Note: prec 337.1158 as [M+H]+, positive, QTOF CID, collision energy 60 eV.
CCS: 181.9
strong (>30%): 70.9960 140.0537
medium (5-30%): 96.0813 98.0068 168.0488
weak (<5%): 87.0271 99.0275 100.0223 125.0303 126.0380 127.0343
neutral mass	336.1079
precursor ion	C15H21N4OS2+
formula	C15H20N4OS2
rdbe	8
groups	amide; aniline nitrogen; piperazine; thiazole
name	1-[4-methyl-2-(propan-2-yl)-1,3-thiazole-5-carbonyl]-4-(1,3-thiazol-2-yl)piperazine
smiles	Cc1nc(C(C)C)sc1C(=O)N1CCN(c2nccs2)CC1
